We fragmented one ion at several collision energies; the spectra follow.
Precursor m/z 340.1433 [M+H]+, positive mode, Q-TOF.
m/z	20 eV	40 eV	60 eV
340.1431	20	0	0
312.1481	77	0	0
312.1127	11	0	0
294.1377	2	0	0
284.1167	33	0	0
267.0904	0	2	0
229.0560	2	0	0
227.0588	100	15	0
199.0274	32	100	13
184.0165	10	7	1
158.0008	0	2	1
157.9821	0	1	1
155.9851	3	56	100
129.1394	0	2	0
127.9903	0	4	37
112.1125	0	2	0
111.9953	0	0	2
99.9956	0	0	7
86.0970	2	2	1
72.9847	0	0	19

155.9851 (C6H3ClNO2+) becomes the base peak at high energy, while 227.0588 (C10H12ClN2O2+) holds that role at low energy.
1. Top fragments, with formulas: 312.1481 C15H23ClN3O2+, 312.1127 C14H19ClN3O3+, 284.1167 C13H19ClN3O2+, 227.0588 C10H12ClN2O2+, 199.0274 C8H8ClN2O2+, 155.9851 C6H3ClNO2+, 127.9903 C5H3ClNO+
2. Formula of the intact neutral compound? C16H22ClN3O3
3. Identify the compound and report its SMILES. C1CN(C(=O)c2cnc(OCC)c(Cl)c2)C(CC(C)C)C(=O)N1
